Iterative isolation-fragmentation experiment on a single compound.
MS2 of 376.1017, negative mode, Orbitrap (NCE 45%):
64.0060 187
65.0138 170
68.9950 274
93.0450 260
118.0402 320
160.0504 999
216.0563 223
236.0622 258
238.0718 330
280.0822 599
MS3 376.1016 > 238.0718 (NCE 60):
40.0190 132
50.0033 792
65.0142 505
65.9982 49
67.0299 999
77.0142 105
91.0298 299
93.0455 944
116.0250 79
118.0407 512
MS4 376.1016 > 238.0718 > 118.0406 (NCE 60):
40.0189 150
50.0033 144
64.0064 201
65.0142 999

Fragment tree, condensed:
C17H13F3N5O2- -(C5H5F3O)-> C12H8N5O-
- What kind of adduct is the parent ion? [M-H]-
- MolecularFormula: C17H14F3N5O2
- Resolved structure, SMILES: O=C(Nc1cccnc1)c1cnn2c1NC(c1ccco1)CC2C(F)(F)F
